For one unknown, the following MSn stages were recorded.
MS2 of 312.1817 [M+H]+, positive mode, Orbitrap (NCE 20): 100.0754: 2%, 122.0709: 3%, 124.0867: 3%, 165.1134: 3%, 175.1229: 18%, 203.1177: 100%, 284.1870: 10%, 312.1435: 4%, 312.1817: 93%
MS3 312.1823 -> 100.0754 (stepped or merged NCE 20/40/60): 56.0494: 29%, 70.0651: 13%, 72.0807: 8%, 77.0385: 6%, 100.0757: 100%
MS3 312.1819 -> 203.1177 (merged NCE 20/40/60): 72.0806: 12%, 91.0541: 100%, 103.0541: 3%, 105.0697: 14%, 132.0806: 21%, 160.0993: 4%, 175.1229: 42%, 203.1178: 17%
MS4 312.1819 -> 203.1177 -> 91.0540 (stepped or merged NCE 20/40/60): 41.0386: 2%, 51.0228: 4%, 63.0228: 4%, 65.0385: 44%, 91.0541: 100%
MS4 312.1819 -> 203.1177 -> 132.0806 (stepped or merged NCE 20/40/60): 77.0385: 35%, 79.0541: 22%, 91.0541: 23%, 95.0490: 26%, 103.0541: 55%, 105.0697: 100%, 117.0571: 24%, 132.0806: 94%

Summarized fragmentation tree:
C17H22N5O+ -(C12H12N4)-> C5H10NO+
C17H22N5O+ -(C5H7N3)-> C12H15N2O+ -(C5H8N2O)-> C7H7+
C17H22N5O+ -(C5H7N3)-> C12H15N2O+ -(C3H5NO)-> C9H10N+
FORMULA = C17H21N5O
SMILES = O=C1CN(Cc2nnc3n2CCC3)CCN1Cc1ccccc1
